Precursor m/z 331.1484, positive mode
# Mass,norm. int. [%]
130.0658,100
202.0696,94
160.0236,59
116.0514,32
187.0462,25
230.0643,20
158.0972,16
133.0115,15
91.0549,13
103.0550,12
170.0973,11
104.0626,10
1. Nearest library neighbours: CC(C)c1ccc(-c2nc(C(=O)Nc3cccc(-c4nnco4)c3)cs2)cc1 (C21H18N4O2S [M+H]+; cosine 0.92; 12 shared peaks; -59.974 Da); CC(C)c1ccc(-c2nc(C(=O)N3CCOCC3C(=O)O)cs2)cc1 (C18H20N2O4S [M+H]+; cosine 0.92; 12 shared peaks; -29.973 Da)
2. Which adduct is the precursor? [M+H]+
3. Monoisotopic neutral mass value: 330.1402
4. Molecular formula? C18H22N2O2S
5. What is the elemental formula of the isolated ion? C18H23N2O2S+
6. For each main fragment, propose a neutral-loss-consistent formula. 230.0643 C13H12NOS+; 202.0696 C12H12NS+; 187.0462 C11H9NS+; 160.0236 C9H6NS+; 91.0549 C7H7+
7. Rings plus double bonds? 9
8. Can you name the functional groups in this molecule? amide, benzene ring, morpholine, thiazole
9. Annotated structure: C(C)(C)c1ccc(-c2nc(C(=O)N3CCOC(C)C3)cs2)cc1
10. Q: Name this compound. 2-methyl-4-{2-[4-(propan-2-yl)phenyl]-1,3-thiazole-4-carbonyl}morpholine
11. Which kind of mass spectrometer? Bruker timsTOF Pro 2
12. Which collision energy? 60 eV
13. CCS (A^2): 184.4
